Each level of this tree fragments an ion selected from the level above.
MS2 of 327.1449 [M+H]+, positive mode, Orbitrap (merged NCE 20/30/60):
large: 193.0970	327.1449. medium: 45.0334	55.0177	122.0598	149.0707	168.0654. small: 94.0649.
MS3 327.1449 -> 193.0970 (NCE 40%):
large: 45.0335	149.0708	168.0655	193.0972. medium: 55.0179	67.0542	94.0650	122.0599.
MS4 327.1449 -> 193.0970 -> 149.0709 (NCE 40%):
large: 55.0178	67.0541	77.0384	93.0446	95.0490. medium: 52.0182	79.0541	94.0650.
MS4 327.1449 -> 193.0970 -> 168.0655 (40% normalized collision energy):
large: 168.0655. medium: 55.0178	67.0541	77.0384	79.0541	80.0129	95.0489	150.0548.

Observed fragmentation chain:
C17H19N4O3+ -(C7H6N2O)-> C10H13N2O2+ -(C2H4O)-> C8H9N2O+
Identify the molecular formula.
C17H18N4O3
Which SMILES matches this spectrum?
O=C(NCCn1cc(-c2ccoc2)cn1)c1noc2c1CCCC2
